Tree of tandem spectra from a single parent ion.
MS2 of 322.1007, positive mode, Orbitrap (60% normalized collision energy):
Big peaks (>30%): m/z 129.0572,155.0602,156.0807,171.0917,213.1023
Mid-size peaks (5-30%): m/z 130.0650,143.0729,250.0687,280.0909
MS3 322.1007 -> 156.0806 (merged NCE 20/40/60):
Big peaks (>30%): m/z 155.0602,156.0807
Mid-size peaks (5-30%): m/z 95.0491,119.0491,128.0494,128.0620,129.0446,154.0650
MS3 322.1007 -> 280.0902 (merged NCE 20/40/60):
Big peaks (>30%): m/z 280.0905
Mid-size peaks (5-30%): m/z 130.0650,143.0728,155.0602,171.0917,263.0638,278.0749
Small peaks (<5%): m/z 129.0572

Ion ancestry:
C18H16N3OS+ -(C7H6N2OS)-> C11H10N+
C18H16N3OS+ -(C2H2O)-> C16H14N3S+
- Which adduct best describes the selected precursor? [M+H]+
- Formula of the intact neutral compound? C18H15N3OS
- Enter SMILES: CC(=O)N1N=C(c2cccs2)CC1c1ccc2ncccc2c1
